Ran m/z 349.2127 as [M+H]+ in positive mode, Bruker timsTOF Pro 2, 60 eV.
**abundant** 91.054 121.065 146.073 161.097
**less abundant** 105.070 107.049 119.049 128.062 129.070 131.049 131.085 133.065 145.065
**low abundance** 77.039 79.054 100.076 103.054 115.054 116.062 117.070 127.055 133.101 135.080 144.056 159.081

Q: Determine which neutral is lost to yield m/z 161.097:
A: C8H16N2O3
Q: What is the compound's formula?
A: C19H28N2O4
Q: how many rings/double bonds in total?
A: 7
Q: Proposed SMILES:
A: COc1cccc(C2CCCN2C(=O)CNC2(CO)CCOCC2)c1
